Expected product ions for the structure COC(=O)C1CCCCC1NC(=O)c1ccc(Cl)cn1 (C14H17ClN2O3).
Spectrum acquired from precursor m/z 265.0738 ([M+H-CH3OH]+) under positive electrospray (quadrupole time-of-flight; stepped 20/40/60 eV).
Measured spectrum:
# S (>30%)
109.0651 [C7H9O+] 81.0699 [C6H9+]
# M (5-30%)
79.0543 [C6H7+] 111.9950 [C5H3ClN+] 265.0741 [C13H14ClN2O2+]
# W (<5%)
77.0388 [C6H5+] 76.0184 [C5H2N+]
